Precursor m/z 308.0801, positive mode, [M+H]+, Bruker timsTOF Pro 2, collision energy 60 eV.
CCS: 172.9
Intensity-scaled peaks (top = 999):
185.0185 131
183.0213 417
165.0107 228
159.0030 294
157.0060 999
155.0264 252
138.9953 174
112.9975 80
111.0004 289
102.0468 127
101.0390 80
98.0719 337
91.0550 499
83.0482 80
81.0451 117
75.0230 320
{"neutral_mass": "307.0724", "diagnostic_ions": "91.0550 = benzyl/tropylium", "formula": "C14H14ClN3O3", "rdbe": "9", "groups": "amide; benzene ring; pyrazole; aryl chloride", "smiles": "Cn1ccc(NC(=O)Cc2cc(Cl)c3c(c2)OCCO3)n1"}
